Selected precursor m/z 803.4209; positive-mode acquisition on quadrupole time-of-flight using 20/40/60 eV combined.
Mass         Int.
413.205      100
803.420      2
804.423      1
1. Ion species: [2M+Na]+
2. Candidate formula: C21H30N2O5
3. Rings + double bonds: 8
